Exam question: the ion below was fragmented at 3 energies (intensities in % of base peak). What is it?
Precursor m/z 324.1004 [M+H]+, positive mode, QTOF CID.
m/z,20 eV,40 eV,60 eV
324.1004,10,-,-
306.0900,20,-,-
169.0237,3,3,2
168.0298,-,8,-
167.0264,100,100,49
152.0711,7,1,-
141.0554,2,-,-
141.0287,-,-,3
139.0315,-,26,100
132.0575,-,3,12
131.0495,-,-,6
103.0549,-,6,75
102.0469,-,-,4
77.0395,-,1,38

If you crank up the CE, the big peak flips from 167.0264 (C9H8ClO+) to 139.0315 (C8H8Cl+).
Formula	C16H18ClNO4
Smiles	O=C(O)C1CCC(C(=O)NCc2cc(Cl)cc3c2OCC3)C1
